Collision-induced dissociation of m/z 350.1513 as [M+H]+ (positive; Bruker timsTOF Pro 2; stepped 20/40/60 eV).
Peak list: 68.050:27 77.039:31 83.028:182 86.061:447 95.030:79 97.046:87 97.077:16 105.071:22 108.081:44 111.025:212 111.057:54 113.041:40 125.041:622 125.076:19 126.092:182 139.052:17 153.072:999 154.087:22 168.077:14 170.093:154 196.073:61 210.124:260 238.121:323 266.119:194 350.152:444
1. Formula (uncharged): C17H20FN3O4
2. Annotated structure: CCC(Oc1ccccc1F)C(=O)N1CC(O)CC1c1nc(C)no1
3. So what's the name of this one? 2-(2-fluorophenoxy)-1-[(2R,4R)-4-hydroxy-2-(3-methyl-1,2,4-oxadiazol-5-yl)pyrrolidin-1-yl]butan-1-one
